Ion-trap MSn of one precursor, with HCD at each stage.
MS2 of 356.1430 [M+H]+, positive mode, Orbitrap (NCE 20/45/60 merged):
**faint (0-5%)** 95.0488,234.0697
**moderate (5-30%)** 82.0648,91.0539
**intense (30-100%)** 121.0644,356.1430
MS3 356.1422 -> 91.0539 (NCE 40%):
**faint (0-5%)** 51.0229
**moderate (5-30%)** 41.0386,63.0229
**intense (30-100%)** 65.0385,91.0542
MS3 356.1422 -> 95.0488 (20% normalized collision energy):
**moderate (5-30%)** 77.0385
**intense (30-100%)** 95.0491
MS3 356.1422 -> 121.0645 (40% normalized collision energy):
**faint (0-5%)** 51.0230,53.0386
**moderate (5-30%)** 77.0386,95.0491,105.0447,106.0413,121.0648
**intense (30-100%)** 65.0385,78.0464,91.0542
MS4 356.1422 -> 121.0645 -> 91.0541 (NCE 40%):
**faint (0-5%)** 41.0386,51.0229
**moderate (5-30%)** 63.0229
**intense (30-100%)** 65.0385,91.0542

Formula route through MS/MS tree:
C19H22N3O2S+ -(C12H15N3O2S)-> C7H7+
C19H22N3O2S+ -(C13H15N3OS)-> C6H7O+
C19H22N3O2S+ -(C11H13N3OS)-> C8H9O+ -(CH2O)-> C7H7+
Q: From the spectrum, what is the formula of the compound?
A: C19H21N3O2S
Q: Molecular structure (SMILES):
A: COc1cccc(CN2CCC(c3nnc(-c4ccsc4)o3)CC2)c1
